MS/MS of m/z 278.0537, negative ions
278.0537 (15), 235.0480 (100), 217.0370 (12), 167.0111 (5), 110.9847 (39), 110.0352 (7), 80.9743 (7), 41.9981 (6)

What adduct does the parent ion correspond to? [M-H]-. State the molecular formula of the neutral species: C8H14N3O6P. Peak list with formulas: 235.0480 C7H12N2O5P-, 217.0370 C7H10N2O4P-, 110.9847 CH4O4P-. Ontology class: Pyrimidines and pyrimidine derivatives. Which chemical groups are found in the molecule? alcohol; pyrimidine. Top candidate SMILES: C(O)C(Cn1ccc(N)nc1=O)OCP(=O)(O)O. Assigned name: Cidofovir. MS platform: Orbitrap ID-X. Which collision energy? NCE 30%.
